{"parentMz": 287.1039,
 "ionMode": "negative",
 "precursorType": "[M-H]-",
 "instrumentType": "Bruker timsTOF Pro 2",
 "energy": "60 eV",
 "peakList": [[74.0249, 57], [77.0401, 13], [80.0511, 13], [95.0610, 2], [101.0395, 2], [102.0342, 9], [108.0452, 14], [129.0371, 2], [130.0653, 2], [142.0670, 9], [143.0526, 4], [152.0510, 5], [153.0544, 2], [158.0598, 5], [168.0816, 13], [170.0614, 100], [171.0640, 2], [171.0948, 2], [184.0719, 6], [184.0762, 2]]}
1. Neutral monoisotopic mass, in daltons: 288.1110
2. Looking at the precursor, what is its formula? C15H15N2O4-
3. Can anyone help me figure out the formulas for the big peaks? 170.0614 C11H8NO-, 108.0452 C6H6NO-, 74.0249 C2H4NO2-
4. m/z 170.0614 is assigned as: C11H8NO-
5. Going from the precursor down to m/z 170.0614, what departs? C4H7NO3
6. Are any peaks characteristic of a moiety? 74.0249 = glycinate
7. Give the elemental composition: C15H16N2O4
8. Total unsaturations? 9
9. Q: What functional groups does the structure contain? carboxylic acid; amide; benzene ring
10. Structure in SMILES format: Cc1nc(CCC(=O)NCC(=O)O)oc1-c1ccccc1
